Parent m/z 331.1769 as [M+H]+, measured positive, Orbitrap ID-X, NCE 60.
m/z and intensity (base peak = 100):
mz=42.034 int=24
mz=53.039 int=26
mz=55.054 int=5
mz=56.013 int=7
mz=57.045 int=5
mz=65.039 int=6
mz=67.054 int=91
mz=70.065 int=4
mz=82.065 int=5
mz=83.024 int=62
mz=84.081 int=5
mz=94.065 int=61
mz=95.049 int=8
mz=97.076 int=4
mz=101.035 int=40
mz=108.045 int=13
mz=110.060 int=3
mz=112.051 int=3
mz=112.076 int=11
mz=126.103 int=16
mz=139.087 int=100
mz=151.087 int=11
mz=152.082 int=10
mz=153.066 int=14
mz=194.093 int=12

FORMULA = C17H22N4O3
SMILES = CCOc1ccc(NC(=O)N2CCCC(c3nnc(C)o3)C2)cc1
